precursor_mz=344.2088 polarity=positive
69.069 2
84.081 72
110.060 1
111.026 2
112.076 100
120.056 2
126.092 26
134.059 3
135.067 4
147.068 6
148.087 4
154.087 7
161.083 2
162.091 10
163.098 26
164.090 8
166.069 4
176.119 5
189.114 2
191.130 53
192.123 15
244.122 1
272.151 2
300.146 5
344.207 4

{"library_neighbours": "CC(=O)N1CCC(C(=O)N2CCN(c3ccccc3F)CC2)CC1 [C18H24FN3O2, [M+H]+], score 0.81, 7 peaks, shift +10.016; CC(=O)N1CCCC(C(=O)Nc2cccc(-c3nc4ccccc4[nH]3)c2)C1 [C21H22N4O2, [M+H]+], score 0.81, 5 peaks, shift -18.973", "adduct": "[M+H]+", "neutral_mass": "343.2008", "formula": "C18H25N5O2", "fragments": "300.146 C15H18N5O2+; 191.130 C10H15N4+; 163.098 C8H11N4+; 148.087 C8H10N3+; 126.092 C7H12NO+; 112.076 C6H10NO+; 84.081 C5H10N+", "diagnostic_ions": "84.081 = tetrahydropyridinium (piperidine type)", "groups": "amide; pyridine; piperidine", "smiles": "CCN(CC)c1ccc(-c2noc(C3CCCN(C(C)=O)C3)n2)cn1", "instrument": "Bruker timsTOF Pro 2", "collision_energy": "40 eV", "ccs": "189.9"}
